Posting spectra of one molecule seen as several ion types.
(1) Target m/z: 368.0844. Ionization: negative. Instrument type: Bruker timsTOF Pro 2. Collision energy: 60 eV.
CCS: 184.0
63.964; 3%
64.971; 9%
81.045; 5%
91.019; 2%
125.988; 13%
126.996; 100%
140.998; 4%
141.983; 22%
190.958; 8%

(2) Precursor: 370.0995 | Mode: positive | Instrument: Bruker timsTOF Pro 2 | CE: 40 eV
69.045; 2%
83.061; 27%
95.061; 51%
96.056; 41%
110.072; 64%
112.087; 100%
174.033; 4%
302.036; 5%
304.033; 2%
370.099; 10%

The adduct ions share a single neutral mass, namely 369.0917 from 368.0844 as [M-H]-; 369.0922 from 370.0995 as [M+H]+.
Molecular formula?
C16H20ClN3O3S
Can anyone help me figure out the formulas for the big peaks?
from the [M+H]+ precursor, 112.087 C5H10N3+; 110.072 C5H8N3+; 96.056 C4H6N3+; 95.061 C5H7N2+; 83.061 C4H7N2+
Candidate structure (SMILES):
N(Cc1cncn1C)S(=O)(=O)c1cc(Cl)ccc1OCCC1CC1
Title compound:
5-chloro-2-(2-cyclopropylethoxy)-N-[(1-methyl-1H-imidazol-5-yl)methyl]benzene-1-sulfonamide
